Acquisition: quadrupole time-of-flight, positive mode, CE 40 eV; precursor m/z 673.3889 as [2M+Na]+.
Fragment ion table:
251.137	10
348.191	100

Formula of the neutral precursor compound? C16H27N3O4
Structure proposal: CCN(CC)C(=O)N1CCCC(C(=O)N(CC(=O)O)C2CC2)C1
